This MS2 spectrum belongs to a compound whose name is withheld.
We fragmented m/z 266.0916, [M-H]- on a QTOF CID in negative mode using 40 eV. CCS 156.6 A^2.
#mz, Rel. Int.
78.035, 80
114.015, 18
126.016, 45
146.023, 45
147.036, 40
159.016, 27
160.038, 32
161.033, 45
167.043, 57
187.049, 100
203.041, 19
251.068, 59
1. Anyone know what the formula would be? C13H12F3N3
2. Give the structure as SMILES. CC(Nc1ccc(C(F)(F)F)cn1)c1ccncc1
